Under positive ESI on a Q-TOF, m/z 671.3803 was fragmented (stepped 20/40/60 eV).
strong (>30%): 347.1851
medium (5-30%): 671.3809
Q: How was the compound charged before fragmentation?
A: [2M+Na]+
Q: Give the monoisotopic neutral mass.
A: 324.1950
Q: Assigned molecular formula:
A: C19H24N4O
Q: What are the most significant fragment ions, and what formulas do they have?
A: 347.1851 C19H24N4NaO+
